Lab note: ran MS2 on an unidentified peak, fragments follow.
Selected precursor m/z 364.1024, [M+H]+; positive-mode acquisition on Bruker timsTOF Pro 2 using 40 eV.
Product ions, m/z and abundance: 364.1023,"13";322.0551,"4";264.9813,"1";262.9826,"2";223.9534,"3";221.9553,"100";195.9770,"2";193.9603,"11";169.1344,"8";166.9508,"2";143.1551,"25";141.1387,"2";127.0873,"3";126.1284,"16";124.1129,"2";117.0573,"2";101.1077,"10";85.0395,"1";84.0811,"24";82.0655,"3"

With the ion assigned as [M+H]+, the free molecule has mass 364.1024 - 1.0073 = 363.0951.
The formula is C17H22BrN3O (+1.4 ppm, RDBE 8).
Assign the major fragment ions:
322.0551 C14H17BrN3O+, loss of propene (C3H6)
221.9553 C9H5BrNO+, loss of C8H18N2
193.9603 C8H5BrN+, loss of C9H18N2O
169.1344 C9H17N2O+, loss of C8H6BrN
143.1551 C8H19N2+, loss of C9H4BrNO
126.1284 C8H16N+, loss of C9H7BrN2O
101.1077 C5H13N2+, loss of C12H10BrNO
84.0811 C5H10N+, loss of C12H13BrN2O
82.0655 C5H8N+, loss of C12H15BrN2O
Proposed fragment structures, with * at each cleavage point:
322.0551 *N1CC(C)C(NC(=O)c2cc3ccc(Br)cc3[nH]2)C1
221.9553 *C(=O)c1cc2ccc(Br)cc2[nH]1
193.9603 *c1cc2ccc(Br)cc2[nH]1
169.1344 *C(=O)NC1CN(C(C)C)CC1C
Annotation: CC1CN(C(C)C)CC1NC(=O)c1cc2ccc(Br)cc2[nH]1, C17H22BrN3O
